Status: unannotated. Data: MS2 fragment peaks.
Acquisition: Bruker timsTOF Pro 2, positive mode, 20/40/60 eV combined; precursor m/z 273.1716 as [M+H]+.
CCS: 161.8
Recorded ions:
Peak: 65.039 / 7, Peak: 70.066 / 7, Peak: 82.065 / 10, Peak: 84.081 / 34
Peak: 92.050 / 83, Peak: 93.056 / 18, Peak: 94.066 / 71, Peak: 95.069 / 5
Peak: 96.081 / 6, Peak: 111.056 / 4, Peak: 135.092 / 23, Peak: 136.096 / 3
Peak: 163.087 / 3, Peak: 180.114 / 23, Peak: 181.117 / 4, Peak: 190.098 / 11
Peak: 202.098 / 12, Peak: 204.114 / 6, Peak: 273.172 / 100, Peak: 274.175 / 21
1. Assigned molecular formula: C15H20N4O
2. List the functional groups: secondary amine; tertiary amine; pyridine; pyrrolidine
3. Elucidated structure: c1cncc(CN(Cc2ccon2)CC2CCNC2)c1
4. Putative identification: [(1,2-oxazol-3-yl)methyl][(pyridin-3-yl)methyl][(pyrrolidin-3-yl)methyl]amine
